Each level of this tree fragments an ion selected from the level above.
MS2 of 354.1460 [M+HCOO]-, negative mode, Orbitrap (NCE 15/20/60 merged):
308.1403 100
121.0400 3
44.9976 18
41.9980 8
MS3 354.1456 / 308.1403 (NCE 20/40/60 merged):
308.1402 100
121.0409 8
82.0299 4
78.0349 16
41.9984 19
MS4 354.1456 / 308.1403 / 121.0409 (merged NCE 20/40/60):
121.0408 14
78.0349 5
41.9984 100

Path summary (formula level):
C19H20N3O4-, minus CH2O2 gives C18H18N3O2-, minus C12H13NO gives C6H5N2O-
Identify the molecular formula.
C18H19N3O2
Compound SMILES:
O=C(NCC1CC(=O)N(Cc2ccccc2)C1)c1cccnc1
